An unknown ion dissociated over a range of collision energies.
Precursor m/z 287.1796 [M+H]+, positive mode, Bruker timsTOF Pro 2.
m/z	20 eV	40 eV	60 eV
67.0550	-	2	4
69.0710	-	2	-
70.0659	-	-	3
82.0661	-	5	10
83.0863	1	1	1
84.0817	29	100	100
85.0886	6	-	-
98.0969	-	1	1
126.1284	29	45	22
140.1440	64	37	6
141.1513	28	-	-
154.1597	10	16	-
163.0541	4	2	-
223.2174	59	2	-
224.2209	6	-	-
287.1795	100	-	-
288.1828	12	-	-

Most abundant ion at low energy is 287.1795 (C14H27N2O2S+); at high energy it is 84.0817 (C5H10N+).
Fragment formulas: 140.1440 C9H18N+, 126.1284 C8H16N+, 84.0817 C5H10N+. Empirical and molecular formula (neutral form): C14H26N2O2S. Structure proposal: CC(C)(C#N)CS(=O)(=O)N1CCCC(C(C)(C)C)C1.
